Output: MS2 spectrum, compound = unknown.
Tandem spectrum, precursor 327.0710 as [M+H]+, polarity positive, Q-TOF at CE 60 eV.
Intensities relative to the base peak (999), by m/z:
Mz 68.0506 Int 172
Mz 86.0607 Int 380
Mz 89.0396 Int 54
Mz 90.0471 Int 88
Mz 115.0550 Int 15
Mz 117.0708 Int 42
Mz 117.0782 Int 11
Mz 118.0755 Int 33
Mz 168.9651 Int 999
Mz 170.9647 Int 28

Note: [M+H]+ assumed; M = 327.0710 - 1.0073 = 326.0637 Da.
Elemental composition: C14H19BrN2O2, +2.2 ppm, RDBE 6.
Fragment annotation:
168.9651 C7H6Br+, loss of C7H14N2O2
118.0755 C4H10N2O2+, loss of C10H10Br
117.0708 C9H9+, loss of C5H11BrN2O2
90.0471 C7H6+, loss of C7H14BrN2O2
89.0396 C7H5+, loss of C7H15BrN2O2
86.0607 C4H8NO+, loss of C10H12BrNO
68.0506 C4H6N+, loss of C10H14BrNO2
Best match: CC(Cc1ccccc1Br)NC(=O)C1CC(O)CN1 [C14H19BrN2O2]
